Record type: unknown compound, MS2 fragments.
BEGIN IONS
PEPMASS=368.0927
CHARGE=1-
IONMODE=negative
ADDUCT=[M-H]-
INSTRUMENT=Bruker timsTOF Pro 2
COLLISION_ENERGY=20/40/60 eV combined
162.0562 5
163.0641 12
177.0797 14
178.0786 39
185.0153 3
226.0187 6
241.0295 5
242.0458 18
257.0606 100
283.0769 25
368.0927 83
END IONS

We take [M-H]-, so the intact neutral weighs 368.0927 + 1.0073 = 369.1000 Da.
122 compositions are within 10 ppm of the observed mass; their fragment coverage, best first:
C13H13F2N7O4 +0.7 ppm, 100%
C15H19N3O6S +1.4 ppm, 100%
C16H15N7O2S -2.2 ppm, 100%
Coverage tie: C15H19N3O6S and C13H13F2N7O4. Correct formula C15H19N3O6S, mass error +1.4 ppm, RDBE 8.
Formulas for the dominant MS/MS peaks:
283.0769 C12H15N2O4S-, loss of C3H3NO2
257.0606 C10H13N2O4S-, loss of C5H5NO2
226.0187 C9H8NO4S-, loss of C6H10N2O2
177.0797 C10H11NO2-, loss of C5H7N2O4S
163.0641 C9H9NO2-, loss of C6H9N2O4S
Give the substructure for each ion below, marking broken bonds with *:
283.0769 *CC(*)NS(=O)(=O)c1ccc(OC)c(C(=O)N(C)C)c1
257.0606 *NS(=O)(=O)c1ccc(OC)c(C(=O)N(C)C)c1
177.0797 *c1ccc(OC)c(C(=O)N(C)C)c1
The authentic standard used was 2-methoxy-N,N-dimethyl-5-[(1-methyl-2,5-dioxopyrrolidin-3-yl)sulfamoyl]benzamide, C15H19N3O6S, SMILES CN(C)C(=O)c1cc(S(=O)(=O)NC2CC(=O)N(C)C2=O)ccc1OC.
The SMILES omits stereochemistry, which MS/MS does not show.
